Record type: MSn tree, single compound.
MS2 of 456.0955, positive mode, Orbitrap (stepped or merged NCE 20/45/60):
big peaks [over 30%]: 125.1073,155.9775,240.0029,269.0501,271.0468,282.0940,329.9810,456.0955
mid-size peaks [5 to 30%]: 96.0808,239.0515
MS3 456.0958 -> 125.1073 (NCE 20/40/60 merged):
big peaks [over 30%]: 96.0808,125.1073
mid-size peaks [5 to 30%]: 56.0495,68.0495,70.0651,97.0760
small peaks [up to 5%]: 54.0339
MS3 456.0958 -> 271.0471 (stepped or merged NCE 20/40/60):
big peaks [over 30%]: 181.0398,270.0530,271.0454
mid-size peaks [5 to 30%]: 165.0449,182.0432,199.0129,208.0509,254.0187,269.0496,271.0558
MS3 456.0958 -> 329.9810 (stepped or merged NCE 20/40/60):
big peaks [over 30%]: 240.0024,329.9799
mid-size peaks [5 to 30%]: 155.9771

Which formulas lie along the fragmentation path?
C20H21ClF2N3O3S+ -(C13H8ClF2NO3S)-> C7H13N2+
C20H21ClF2N3O3S+ -(C7H14N2)-> C13H7ClF2NO3S+
Precursor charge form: [M+H]+. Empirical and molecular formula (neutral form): C20H20ClF2N3O3S. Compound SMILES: O=C(c1cc(S(=O)(=O)Nc2ccccc2F)c(F)cc1Cl)N1CCN2CCCC2C1.
